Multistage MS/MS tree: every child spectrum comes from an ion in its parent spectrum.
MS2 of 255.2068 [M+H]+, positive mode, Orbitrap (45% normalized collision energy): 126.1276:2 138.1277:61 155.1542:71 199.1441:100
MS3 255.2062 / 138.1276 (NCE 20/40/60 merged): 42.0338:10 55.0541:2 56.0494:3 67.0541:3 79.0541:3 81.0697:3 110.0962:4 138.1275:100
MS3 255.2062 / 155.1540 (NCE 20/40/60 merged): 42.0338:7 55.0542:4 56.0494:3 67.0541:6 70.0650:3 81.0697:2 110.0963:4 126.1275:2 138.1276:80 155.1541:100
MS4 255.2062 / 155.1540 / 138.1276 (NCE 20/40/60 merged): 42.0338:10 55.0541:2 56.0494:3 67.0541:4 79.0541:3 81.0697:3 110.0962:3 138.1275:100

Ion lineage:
C14H27N2O2+, minus C5H11NO2 gives C9H16N+
C14H27N2O2+, minus C5H8O2 gives C9H19N2+, minus H3N gives C9H16N+
1. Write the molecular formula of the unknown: C14H26N2O2
2. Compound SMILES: CC(C)(C)OC(=O)N1CCC2(CCNCC2)CC1
